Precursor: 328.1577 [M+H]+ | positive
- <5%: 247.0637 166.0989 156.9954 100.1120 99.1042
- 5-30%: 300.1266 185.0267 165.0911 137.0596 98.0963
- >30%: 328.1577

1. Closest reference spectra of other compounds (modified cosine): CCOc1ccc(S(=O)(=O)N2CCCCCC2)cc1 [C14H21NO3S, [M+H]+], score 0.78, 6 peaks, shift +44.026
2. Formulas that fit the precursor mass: C16H25NO4S (0.0 ppm), C14H27F2NOS2 (+0.6 ppm), C16H23ClFN3O (-2.9 ppm), C13H26FNO5S (-3.5 ppm); 19 CHNOPSFCl formulas within 5 ppm
3. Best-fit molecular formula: C16H25NO4S
4. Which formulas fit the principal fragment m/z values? 300.1266 C14H22NO4S+; 185.0267 C8H9O3S+; 165.0911 C10H13O2+; 137.0596 C8H9O2+; 100.1120 C6H14N+; 98.0963 C6H12N+
5. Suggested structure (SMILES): CCOc1ccc(OCC)c(S(=O)(=O)N2CCCCCC2)c1
6. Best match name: 1-(2,5-diethoxyphenyl)sulfonylazepane
7. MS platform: Orbitrap ID-X
8. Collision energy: NCE 20
